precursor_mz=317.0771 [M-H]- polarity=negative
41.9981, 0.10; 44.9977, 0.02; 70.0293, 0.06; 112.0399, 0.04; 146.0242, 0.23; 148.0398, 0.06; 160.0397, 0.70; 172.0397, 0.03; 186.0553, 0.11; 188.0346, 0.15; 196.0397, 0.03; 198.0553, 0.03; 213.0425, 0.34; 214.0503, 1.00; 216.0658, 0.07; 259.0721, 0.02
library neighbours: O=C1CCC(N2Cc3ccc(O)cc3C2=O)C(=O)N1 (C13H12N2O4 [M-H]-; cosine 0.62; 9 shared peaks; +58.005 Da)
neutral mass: 318.0852
candidate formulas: C16H12F6 (+0.2 ppm), C14H9F3N6 (+0.9 ppm), C15H14N2O6 (-2.5 ppm), C13H19ClF4S (+3.7 ppm), C21H12F2O (-3.9 ppm); 32 CHNOPSFCl formulas within 5 ppm
formula: C15H14N2O6
precursor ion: C15H13N2O6-
fragments: 214.0503 C12H8NO3-, 213.0425 C12H7NO3-, 188.0346 C10H6NO3-, 160.0397 C9H6NO2-, 146.0242 C8H4NO2-
diagnostic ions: 41.9981 = cyanate
groups: carboxylic acid; lactam; imide; benzene ring
smiles: O=C(O)COc1cccc2c1CN(C1CCC(=O)NC1=O)C2=O
instrument: Orbitrap ID-X
collision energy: NCE 60%
